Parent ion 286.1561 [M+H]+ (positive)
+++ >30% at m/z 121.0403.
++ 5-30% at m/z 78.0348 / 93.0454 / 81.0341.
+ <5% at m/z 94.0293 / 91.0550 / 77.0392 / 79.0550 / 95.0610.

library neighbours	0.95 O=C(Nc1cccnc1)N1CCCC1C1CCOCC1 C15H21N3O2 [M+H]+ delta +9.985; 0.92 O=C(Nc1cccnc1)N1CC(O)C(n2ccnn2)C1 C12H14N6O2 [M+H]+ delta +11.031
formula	C16H19N3O2
fragments	121.0403 C6H5N2O+, 94.0293 C5H4NO+, 93.0454 C5H5N2+, 81.0341 C5H5O+, 78.0348 C5H4N+
smiles	CC1CCN(C(=O)Nc2cccnc2)C(c2ccco2)C1
instrument	Bruker timsTOF Pro 2
collision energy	60 eV
ccs	170.9
